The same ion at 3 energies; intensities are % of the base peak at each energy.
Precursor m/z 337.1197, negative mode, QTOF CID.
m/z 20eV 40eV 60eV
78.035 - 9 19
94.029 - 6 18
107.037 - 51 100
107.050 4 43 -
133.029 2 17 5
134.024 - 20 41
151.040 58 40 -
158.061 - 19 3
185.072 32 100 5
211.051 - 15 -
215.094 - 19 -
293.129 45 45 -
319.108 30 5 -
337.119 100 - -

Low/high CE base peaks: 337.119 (C19H17N2O4-) / 107.037 (C6H5NO-).
1. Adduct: [M-H]-
2. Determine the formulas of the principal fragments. 319.108 C19H15N2O3-; 293.129 C18H17N2O2-; 215.094 C13H13NO2-; 211.051 C12H7N2O2-; 185.072 C11H9N2O-; 158.061 C10H8NO-; 151.040 C8H7O3-; 134.024 C7H4NO2-
3. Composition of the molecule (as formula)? C19H18N2O4
4. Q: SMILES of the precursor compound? c1(Oc2ccncc2)ccc(NC(=O)C2CC=CCC2C(=O)O)cc1
